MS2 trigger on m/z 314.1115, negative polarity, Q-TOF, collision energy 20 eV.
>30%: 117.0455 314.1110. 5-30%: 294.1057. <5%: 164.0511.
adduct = [M-H]-
formula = C17H15F2N3O
smiles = CC(Cn1ncc2ccccc21)C(=O)Nc1ccc(F)cc1F
